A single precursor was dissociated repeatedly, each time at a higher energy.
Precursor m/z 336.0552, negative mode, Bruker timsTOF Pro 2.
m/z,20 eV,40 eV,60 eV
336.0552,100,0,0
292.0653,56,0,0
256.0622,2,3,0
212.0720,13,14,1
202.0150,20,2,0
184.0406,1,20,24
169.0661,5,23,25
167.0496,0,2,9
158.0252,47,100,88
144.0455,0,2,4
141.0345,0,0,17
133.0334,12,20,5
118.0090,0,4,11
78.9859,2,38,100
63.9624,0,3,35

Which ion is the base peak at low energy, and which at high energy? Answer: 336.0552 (C15H14NO6S-) and 78.9859 (CH3O2S-), respectively.
Q: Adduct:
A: [M-H]-
Q: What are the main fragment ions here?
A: 292.0653 C14H14NO4S-; 212.0720 C13H10NO2-; 202.0150 C10H4NO4-; 184.0406 C11H6NO2-; 158.0252 C9H4NO2-; 133.0334 C5H9O2S-; 118.0090 C4H6O2S-; 78.9859 CH3O2S-
Q: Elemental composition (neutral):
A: C15H15NO6S
Q: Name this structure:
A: 5-(1-methanesulfonylcyclobutaneamido)-1-benzofuran-2-carboxylic acid
Q: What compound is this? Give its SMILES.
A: CS(=O)(=O)C1(C(=O)Nc2ccc3oc(C(=O)O)cc3c2)CCC1
